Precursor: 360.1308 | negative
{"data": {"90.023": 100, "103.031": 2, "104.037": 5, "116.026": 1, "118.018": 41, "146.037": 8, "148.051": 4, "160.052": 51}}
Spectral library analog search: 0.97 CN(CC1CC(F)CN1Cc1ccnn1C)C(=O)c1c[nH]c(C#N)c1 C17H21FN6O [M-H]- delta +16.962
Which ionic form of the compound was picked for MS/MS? [M-H]-
Possible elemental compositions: C10H20N9O4P (+1.4 ppm), C12H15F4N9 (-1.6 ppm), C17H20FN5OS (+2.3 ppm), C9H25ClN7O4P (-3.7 ppm); 76 CHNOPSFCl formulas within 10 ppm
Which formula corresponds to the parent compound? C17H20FN5OS
Functional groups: amide, tertiary amine, nitrile, pyrrolidine, thiazole
Proposed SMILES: Cc1nc(CN2CC(F)CC2CN(C)C(=O)c2c[nH]c(C#N)c2)cs1
Instrument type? Bruker timsTOF Pro 2
Which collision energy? 60 eV
CCS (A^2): 185.2
